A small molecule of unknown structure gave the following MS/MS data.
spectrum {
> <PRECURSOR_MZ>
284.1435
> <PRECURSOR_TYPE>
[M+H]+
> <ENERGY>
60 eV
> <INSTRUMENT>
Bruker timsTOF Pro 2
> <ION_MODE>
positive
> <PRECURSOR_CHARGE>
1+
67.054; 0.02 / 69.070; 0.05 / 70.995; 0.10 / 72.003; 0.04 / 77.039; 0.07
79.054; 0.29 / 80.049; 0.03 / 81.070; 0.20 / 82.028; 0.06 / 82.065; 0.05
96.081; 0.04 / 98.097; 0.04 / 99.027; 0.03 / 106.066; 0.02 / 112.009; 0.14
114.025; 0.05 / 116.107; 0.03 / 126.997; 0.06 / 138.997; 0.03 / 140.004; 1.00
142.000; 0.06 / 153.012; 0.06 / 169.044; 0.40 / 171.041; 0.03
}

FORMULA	C13H21N3O2S
SMILES	CCCc1csc(NC(=O)N2CCC(CO)CC2)n1
